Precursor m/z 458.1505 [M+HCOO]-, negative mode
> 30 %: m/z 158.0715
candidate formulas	C11H25FN9O3PS (+0.1 ppm), C20H23N5O3S (+0.3 ppm), C13H29ClN7O2PS (-1.6 ppm), C11H24ClN9O6 (-3.7 ppm); 69 CHNOPSFCl formulas within 5 ppm
formula	C20H23N5O3S
smiles	Cc1cc(-c2cccnc2)nn1CCNC(=O)c1ccc(S(=O)(=O)N(C)C)cc1
instrument	Orbitrap ID-X
collision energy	NCE 60
